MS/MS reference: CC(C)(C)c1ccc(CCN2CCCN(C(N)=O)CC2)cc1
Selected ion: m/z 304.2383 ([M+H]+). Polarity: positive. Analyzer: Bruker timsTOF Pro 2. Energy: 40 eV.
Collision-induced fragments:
peak 261.233 100
peak 259.218 5
peak 233.202 11
peak 218.191 7
peak 216.175 7
peak 204.175 5
peak 190.159 7
peak 161.133 70
peak 146.109 15
peak 134.097 7
peak 113.108 14
peak 105.070 6
Collision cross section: 172.9
